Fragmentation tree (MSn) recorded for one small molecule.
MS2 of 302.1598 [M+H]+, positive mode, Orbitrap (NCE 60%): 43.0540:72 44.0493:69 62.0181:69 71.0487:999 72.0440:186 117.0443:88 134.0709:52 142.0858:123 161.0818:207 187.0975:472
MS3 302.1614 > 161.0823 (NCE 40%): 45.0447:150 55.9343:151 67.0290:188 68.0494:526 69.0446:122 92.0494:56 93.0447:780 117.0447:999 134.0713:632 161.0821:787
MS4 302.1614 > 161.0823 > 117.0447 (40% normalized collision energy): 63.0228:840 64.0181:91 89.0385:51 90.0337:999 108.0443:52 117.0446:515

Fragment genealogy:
C15H20N5O2+ -(C7H11NO2)-> C8H9N4+ -(CH4N2)-> C7H5N2+
Formula	C15H19N5O2
Smiles	O=C(NCCNc1cc(-n2cccc2)ncn1)C1CCCO1
